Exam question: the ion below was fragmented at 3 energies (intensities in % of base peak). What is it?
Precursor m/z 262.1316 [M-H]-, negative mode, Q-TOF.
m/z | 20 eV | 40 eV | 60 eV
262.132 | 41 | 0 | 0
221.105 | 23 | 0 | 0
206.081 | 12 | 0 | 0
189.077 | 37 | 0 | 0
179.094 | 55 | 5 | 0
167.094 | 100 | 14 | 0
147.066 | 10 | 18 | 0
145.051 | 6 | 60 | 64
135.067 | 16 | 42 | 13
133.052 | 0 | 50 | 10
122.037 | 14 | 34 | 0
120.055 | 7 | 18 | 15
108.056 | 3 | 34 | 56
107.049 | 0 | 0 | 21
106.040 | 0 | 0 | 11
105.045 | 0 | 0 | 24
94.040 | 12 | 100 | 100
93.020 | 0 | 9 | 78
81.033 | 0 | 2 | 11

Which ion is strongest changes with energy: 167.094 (C7H11N4O-) at the low end, 94.040 (C4H4N3-) at the high end.
Fragments: 189.077 C9H9N4O-; 179.094 C8H11N4O-; 167.094 C7H11N4O-; 145.051 C7H5N4-; 135.067 C6H7N4-; 133.052 C6H5N4-; 122.037 C5H4N3O-; 108.056 C5H6N3-
Formula: C12H17N5O2
Smiles: COC1CC(c2ncn[nH]2)N(Cc2cc(C)no2)C1
